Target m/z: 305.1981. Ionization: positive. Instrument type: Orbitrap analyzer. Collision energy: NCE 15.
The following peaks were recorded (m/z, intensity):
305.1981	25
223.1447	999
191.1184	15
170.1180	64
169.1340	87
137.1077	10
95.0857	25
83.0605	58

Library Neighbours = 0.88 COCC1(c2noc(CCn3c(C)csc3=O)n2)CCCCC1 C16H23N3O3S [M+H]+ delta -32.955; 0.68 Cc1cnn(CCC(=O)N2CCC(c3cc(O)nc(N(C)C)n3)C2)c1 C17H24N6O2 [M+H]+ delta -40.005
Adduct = [M+H]+
Neutral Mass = 304.1899
Formula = C16H24N4O2
Fragments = 223.1447 C12H19N2O2+, 169.1340 C9H17N2O+, 83.0605 C4H7N2+
Smiles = COCC1(c2noc(CCn3cc(C)cn3)n2)CCCCC1
